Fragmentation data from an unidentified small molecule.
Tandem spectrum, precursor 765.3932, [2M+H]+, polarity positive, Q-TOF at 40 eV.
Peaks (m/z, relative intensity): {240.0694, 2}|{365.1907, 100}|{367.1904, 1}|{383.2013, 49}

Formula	C19H30N2O4S
Smiles	CCCC1(O)CCN(C(=O)c2ccc(S(=O)(=O)NC(C)CC)cc2)CC1
